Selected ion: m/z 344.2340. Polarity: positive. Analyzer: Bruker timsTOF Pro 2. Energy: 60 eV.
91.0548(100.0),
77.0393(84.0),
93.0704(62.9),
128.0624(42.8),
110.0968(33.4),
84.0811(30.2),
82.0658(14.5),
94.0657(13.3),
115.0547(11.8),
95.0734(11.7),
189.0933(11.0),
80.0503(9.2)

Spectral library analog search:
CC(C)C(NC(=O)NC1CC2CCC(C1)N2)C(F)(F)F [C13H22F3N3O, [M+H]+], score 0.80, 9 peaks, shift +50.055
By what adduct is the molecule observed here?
[M+H]+
Uncharged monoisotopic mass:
343.2260
Possible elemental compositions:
C12H31ClFN7O (+1.3 ppm), C20H29N3O2 (+2.2 ppm), C14H31F2N3O4 (-4.5 ppm), C17H30F5N (-9.1 ppm), C16H25N9 (+10.0 ppm); 21 CHNOPSFCl formulas within 10 ppm
Proposed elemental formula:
C20H29N3O2
Tentative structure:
COc1cccc(NC2CCN(C(=O)C3(N)CC4(CCC4)C3)CC2)c1
